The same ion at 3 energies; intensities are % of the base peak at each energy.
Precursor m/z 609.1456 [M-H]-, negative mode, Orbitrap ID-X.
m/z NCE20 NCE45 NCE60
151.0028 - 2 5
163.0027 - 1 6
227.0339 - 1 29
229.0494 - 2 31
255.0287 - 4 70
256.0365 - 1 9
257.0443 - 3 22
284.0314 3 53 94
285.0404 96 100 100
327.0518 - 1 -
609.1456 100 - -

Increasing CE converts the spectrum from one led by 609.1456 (C27H29O16-) to one led by 285.0404 (C15H9O6-).
Question: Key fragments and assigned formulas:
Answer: 285.0404 C15H9O6-, 284.0314 C15H8O6-, 257.0443 C14H9O5-, 255.0287 C14H7O5-
Question: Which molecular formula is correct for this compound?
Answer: C27H30O16
Question: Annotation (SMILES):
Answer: O=c1c(OC2OC(COC3OC(CO)C(O)C(O)C3O)C(O)C(O)C2O)c(-c2ccc(O)cc2)oc2cc(O)cc(O)c12
Question: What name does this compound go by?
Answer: Kaempferol 3-O-gentiobioside
